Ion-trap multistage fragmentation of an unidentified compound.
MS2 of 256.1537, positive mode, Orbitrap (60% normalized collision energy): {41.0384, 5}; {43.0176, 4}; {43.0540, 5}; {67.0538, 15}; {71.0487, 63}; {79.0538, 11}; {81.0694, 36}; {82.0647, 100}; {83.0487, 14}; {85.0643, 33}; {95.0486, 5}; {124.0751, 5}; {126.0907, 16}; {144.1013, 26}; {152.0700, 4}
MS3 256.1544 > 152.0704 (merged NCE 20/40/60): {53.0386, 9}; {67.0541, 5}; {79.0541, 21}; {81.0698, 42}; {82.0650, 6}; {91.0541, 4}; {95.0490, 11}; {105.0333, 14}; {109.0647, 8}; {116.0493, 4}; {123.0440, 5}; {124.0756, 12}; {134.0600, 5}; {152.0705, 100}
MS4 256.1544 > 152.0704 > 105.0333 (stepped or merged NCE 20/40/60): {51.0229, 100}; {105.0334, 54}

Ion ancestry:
C13H22NO4+ -(C5H12O2)-> C8H10NO2+ -(CH5NO)-> C7H5O+
1. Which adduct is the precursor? [M+H]+
2. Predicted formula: C13H21NO4
3. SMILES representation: O=C(O)CC1CCN(C(=O)CC2CCCO2)CC1
